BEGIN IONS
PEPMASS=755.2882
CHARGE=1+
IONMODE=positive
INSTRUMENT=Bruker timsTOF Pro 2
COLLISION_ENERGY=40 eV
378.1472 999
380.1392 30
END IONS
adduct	[2M+H]+
formula	C18H23N3O4S
